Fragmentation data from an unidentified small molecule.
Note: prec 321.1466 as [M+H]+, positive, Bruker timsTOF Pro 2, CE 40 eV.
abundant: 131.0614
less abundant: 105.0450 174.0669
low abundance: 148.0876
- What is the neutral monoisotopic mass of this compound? 320.1386
- What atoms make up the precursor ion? C17H17N6O+
- Which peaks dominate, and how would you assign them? 174.0669 C9H8N3O+, 131.0614 C8H7N2+
- formula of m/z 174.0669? C9H8N3O+
- Neutral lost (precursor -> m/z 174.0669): C8H9N3
- Which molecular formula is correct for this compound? C17H16N6O
- How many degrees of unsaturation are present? 13
- Functional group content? urea; pyridine; imidazole
- Canonical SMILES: n12ccccc1nc(CNC(=O)NCc1cn3ccccc3n1)c2
- What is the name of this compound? 1,3-bis({imidazo[1,2-a]pyridin-2-yl}methyl)urea
